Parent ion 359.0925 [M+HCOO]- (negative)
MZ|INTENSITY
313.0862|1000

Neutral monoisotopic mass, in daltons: 314.0934. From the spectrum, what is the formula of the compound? C16H15ClN4O. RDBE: 11. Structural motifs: amide; benzene ring; indole; pyrazole; aryl chloride. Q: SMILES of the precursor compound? O=C(c1cc2ccccc2[nH]1)N1CC(Cn2cc(Cl)cn2)C1. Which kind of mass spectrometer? Orbitrap ID-X. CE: NCE 15.
